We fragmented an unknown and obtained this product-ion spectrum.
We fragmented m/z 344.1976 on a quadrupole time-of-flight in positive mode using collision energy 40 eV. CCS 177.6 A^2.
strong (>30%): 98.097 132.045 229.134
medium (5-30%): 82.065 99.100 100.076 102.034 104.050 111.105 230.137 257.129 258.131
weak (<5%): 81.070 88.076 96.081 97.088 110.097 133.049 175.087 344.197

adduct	[M+H]+
formula	C19H25N3O3
smiles	N#Cc1cccc(OCC(=O)N2CCC(CN3CCOCC3)CC2)c1
